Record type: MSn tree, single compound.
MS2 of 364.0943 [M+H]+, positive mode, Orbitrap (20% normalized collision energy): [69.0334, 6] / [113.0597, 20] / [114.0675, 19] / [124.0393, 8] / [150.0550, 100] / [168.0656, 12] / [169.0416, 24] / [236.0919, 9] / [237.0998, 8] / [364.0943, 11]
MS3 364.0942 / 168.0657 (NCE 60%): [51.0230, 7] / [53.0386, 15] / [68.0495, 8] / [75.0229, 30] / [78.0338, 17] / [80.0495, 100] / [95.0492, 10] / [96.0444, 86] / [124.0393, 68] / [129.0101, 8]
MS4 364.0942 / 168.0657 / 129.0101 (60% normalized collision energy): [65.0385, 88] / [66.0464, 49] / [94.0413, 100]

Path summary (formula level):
C18H19ClNO5+, minus C10H9ClO2 gives C8H10NO3+
Question: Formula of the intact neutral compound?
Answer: C18H18ClNO5
Question: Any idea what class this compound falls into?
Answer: Benzene and substituted derivatives / Phenoxyacetic acid derivatives
Question: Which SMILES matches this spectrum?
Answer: CC(C)(Oc1ccc(Cl)cc1)C(=O)OCCOC(=O)c1cccnc1
Question: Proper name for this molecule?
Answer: Etofibrate
